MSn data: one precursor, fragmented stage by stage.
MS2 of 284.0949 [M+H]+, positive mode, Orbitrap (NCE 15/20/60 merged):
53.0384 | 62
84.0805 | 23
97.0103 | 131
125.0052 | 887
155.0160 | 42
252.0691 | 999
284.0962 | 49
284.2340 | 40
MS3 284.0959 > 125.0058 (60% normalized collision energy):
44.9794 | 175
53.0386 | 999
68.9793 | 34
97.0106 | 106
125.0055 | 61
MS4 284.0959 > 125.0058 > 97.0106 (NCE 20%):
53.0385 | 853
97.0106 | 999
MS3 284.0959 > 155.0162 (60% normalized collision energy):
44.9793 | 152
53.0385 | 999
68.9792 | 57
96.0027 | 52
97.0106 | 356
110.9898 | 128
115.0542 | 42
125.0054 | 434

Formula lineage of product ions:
C13H18NO4S+ -(C7H13NO3)-> C6H5OS+ -(CO)-> C5H5S+
C13H18NO4S+ -(C6H11NO2)-> C7H7O2S+
Formula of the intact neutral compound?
C13H17NO4S
Candidate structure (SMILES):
COCc1ccsc1C(=O)N1CCCC(C(=O)O)C1
